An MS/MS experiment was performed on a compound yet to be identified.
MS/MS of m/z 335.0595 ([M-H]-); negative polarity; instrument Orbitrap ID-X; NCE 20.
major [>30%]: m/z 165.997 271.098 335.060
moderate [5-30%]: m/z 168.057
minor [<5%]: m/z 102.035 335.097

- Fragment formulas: 168.057 C10H6N3-, 165.997 C7H4NO2S-, 102.035 C7H4N-
- Neutral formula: C17H12N4O2S
- double_bond_equivalents: 14
- What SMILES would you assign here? Cc1ccc(NS(=O)(=O)c2cccc(C#N)c2)c2[nH]cc(C#N)c12
